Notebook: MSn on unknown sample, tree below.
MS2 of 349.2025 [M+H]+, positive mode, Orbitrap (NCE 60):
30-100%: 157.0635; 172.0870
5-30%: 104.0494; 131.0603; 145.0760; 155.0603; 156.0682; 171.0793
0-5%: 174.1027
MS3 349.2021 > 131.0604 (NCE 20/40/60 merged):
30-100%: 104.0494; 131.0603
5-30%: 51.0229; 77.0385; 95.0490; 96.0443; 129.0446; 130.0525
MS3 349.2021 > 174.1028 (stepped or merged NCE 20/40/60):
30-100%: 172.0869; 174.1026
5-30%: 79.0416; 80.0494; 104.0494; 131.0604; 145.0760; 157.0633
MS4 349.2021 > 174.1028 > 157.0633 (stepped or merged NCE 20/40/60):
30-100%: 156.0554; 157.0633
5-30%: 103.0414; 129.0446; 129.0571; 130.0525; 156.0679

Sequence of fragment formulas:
C21H25N4O+ -(C11H13NO)-> C10H12N3+ -(CH5)-> C9H7N3+
{"formula": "C21H24N4O", "smiles": "n1c(-c2ccncc2)c(CNCC2(O)CCCc3ccccc32)cn1C"}
